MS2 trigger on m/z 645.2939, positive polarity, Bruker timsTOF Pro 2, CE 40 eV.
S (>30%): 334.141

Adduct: [2M+Na]+
Neutral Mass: 311.1521
Formula: C19H21NO3
Fragments: 334.141 C19H21NNaO3+
Rdbe: 10
